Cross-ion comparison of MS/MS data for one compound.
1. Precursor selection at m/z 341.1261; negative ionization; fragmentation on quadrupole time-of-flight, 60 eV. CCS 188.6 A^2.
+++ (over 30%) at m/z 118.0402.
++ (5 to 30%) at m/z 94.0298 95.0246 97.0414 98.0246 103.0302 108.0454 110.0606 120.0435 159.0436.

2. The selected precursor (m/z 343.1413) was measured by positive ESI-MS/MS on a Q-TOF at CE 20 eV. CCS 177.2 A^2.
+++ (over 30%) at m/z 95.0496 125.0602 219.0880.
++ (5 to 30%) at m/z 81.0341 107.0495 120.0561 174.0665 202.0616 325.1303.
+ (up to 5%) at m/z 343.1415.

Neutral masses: 342.1334 from 341.1261 as [M-H]-; 342.1340 from 343.1413 as [M+H]+.
State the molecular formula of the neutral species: C17H18N4O4
Annotated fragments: from the [M+H]+ precursor, 219.0880 C10H11N4O2+; 202.0616 C10H8N3O2+; 125.0602 C7H9O2+; 95.0496 C6H7O+; 81.0341 C5H5O+
Inferred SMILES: O=C(CCc1nc(-c2ccccn2)no1)NC(CCO)c1ccco1
